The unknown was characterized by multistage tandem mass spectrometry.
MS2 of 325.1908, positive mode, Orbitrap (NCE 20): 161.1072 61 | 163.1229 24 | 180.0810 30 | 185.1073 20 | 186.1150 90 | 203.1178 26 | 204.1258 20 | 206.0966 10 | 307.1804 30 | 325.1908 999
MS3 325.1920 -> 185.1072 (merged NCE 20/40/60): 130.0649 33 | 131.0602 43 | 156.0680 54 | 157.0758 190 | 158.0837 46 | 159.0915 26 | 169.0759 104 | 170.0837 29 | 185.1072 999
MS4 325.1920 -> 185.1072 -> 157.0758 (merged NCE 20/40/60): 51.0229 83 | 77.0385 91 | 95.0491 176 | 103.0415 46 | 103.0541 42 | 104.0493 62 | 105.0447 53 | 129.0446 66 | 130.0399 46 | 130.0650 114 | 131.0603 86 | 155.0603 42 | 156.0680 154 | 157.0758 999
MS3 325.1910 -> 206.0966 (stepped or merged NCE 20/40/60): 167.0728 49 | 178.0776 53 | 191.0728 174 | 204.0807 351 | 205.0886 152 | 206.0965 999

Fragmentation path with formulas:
C20H25N2O2+ -(C8H12O2)-> C12H13N2+ -(C2H4)-> C10H9N2+
C20H25N2O2+ -(C5H13NO2)-> C15H12N+
ADDUCT: [M+H]+
FORMULA: C20H24N2O2
SMILES: Cc1cccc(OCC(=O)Nc2ccccc2N2CCCC2)c1C
